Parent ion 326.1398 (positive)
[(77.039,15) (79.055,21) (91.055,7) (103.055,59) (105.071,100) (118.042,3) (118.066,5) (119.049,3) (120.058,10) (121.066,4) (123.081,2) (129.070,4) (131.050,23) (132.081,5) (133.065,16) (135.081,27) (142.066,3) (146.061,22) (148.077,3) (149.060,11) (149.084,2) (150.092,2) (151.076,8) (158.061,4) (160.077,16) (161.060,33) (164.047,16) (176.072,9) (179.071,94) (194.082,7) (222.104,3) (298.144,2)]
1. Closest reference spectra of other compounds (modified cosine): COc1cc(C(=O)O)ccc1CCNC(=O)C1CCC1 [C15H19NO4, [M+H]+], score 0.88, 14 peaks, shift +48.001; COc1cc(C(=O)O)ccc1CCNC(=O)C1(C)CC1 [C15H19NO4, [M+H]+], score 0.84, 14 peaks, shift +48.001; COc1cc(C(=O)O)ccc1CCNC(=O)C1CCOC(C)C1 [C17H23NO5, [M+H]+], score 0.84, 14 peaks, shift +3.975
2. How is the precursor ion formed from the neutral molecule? [M+H]+
3. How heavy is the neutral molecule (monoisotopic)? 325.1314
4. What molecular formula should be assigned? C19H19NO4
5. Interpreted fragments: 179.071 C10H11O3+; 161.060 C10H9O2+; 135.081 C9H11O+; 105.071 C8H9+; 103.055 C8H7+
6. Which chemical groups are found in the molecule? carboxylic acid; amide; methoxy; benzene ring
7. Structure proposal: COc1cc(C(=O)O)ccc1CCNC(=O)C1Cc2ccccc21
8. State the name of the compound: 4-[2-({bicyclo[4.2.0]octa-1,3,5-trien-7-yl}formamido)ethyl]-3-methoxybenzoic acid
9. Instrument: Bruker timsTOF Pro 2
10. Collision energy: 40 eV
11. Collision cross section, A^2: 179.1
